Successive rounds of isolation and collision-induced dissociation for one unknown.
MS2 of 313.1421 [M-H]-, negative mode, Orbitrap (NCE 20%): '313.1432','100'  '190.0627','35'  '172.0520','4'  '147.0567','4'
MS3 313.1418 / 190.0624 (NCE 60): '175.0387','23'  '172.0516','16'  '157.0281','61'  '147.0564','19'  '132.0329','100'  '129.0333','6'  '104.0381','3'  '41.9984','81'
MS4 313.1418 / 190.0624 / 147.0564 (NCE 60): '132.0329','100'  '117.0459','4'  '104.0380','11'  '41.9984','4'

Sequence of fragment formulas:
C15H17N6O2-, minus C6H9N3 gives C9H8N3O2-, minus CHNO gives C8H7N2O-
Q: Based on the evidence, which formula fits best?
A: C15H18N6O2
Q: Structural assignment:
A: CC(C)c1n[nH]c(CNC(=O)c2ccc3[nH]c(=O)n(C)c3c2)n1
